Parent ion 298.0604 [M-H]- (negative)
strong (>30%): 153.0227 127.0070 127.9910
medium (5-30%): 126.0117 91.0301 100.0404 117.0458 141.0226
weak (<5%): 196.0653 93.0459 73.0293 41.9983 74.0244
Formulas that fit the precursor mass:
C12H14ClN3O4 (+1.3 ppm), C11H14N3O5P (+1.9 ppm), C16H8F3N3 (+2.2 ppm), C9H15ClFN3O5 (-2.5 ppm), C8H15F2N5OS2 (-3.1 ppm); 23 CHNOPSFCl formulas within 5 ppm
Write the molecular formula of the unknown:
C12H14ClN3O4
Predicted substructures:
carboxylic acid; amide; alcohol; pyridine; piperazine; aryl chloride
Assigned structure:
O=C(O)c1cnc(N2CCN(C(=O)CO)CC2)c(Cl)c1
Instrument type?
Orbitrap ID-X
CE:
NCE 60%
